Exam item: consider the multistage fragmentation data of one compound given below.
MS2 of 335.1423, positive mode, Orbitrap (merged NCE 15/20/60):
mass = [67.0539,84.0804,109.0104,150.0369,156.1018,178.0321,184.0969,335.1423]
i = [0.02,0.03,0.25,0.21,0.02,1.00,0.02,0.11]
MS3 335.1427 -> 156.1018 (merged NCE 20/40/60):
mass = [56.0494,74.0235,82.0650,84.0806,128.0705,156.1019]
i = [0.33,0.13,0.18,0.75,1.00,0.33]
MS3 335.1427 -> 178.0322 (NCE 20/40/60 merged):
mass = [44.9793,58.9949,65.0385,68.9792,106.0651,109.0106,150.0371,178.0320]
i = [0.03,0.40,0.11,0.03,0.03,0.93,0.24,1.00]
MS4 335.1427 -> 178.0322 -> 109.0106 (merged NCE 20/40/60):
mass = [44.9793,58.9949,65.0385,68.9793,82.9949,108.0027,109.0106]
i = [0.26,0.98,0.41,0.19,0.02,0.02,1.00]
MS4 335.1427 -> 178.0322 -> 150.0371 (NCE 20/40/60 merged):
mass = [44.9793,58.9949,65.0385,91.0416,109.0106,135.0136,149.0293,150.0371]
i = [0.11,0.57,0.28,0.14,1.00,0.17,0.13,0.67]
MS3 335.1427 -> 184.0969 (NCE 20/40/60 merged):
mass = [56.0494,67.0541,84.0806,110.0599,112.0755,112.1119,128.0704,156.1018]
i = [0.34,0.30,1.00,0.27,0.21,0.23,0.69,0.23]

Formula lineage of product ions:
C17H23N2O3S+ -(C9H9NOS)-> C8H14NO2+
C17H23N2O3S+ -(C8H15NO2)-> C9H8NOS+ -(CO)-> C8H8NS+
C17H23N2O3S+ -(C8H9NS)-> C9H14NO3+
What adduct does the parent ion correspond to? [M+H]+
Deduce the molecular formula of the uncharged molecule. C17H22N2O3S
Deduced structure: c12cc(C(=O)N3CCC(C(=O)OCC)CC3)n(C)c1cc(C)s2
